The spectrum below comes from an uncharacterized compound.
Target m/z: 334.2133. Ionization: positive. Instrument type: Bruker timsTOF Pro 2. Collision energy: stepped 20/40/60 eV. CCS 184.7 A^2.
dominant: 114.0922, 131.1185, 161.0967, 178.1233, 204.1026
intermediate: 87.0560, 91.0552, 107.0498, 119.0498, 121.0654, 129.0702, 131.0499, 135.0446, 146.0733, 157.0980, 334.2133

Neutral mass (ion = [M+H]+): 334.2133 - 1.0073 = 333.2060 Da.
My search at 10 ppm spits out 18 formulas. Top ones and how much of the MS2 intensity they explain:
C18H27N3O3 +2.3 ppm, 100%
C11H24FN9O2 +7.0 ppm, 70%
C13H25F2N7O -8.5 ppm, 69%
C23H27NO -9.7 ppm, 69%
Consensus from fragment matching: C18H27N3O3 (+2.3 ppm error, RDBE 7).
Product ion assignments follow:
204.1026 C12H14NO2+, loss of C6H14N2O
178.1233 C11H16NO+, loss of C7H12N2O2
161.0967 C11H13O+, loss of C7H15N3O2
146.0733 C8H8N3+, loss of C10H20O3
131.1185 C6H15N2O+, loss of C12H13NO2
114.0922 C6H12NO+, loss of C12H16N2O2
87.0560 C3H7N2O+, loss of C15H21NO2
Interpreted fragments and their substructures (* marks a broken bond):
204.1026 *C(=O)N1CCCC1c1ccc(OC)cc1
178.1233 *N1CCCC1c1ccc(OC)cc1
161.0967 *CCCC(*)c1ccc(OC)cc1
131.1185 *NCCNC(=O)C(C)C
The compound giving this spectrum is N-(2-{[2-(4-methoxyphenyl)pyrrolidine-1-carbonyl]amino}ethyl)-2-methylpropanamide, C18H27N3O3, SMILES COc1ccc(C2CCCN2C(=O)NCCNC(=O)C(C)C)cc1.
